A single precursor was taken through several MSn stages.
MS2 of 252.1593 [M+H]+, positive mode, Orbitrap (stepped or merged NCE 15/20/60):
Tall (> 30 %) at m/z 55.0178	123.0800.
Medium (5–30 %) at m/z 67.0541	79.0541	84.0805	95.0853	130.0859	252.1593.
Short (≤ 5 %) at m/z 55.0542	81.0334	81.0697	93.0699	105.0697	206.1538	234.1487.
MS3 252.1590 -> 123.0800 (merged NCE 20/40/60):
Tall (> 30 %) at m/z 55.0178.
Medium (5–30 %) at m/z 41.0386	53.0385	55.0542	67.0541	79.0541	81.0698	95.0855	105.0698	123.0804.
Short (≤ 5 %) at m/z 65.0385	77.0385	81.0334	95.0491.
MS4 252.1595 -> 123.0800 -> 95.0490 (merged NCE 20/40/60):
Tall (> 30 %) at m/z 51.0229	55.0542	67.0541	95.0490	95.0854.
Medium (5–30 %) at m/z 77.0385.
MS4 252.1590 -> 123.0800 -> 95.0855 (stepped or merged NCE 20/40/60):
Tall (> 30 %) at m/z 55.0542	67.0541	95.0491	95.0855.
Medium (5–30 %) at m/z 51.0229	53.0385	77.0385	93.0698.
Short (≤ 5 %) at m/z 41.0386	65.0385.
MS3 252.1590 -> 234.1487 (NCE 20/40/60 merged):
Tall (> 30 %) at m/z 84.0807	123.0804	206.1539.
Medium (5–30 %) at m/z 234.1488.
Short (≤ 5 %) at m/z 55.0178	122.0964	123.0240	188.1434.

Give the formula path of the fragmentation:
C14H22NO3+ -(C6H11NO2)-> C8H11O+ -(C2H4)-> C6H7O+
C14H22NO3+ -(C6H11NO2)-> C8H11O+ -(CO)-> C7H11+
C14H22NO3+ -(H2O)-> C14H20NO2+
Q: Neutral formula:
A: C14H21NO3
Q: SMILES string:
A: O=C(NC1(C(=O)O)CCCC1)C1CC12CCCC2
